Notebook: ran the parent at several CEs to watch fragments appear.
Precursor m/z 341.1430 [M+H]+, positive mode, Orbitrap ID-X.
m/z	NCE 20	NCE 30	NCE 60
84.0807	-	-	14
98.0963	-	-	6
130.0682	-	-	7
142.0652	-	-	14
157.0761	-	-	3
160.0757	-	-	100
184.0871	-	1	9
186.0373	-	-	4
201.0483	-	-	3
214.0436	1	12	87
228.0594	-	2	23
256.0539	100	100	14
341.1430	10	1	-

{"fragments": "256.0539 C13H10N3OS+, 228.0594 C12H10N3S+, 214.0436 C11H8N3S+, 84.0807 C5H10N+", "formula": "C18H20N4OS", "smiles": "Cc1cc2nnc(SCC(=O)N3CCCCC3)n2c2ccccc12"}
